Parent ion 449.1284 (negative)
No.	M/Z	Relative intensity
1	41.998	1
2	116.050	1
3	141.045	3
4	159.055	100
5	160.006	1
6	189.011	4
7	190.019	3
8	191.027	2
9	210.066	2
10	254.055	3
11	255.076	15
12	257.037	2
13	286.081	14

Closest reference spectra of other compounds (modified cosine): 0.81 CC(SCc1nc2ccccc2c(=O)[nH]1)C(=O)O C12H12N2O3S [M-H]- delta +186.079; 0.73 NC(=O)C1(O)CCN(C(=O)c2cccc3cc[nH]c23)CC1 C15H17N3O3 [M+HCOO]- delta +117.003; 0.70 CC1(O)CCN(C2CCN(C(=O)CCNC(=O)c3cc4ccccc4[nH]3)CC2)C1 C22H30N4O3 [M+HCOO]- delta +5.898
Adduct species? [M-H]-
Give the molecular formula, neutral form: C23H22N4O4S
Count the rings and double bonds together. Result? 15
Inferred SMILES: COC(=O)C(Cc1c[nH]c2ccccc12)NC(=O)CSCc1nc(=O)c2ccccc2[nH]1
Instrument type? Orbitrap ID-X
CE: NCE 30%
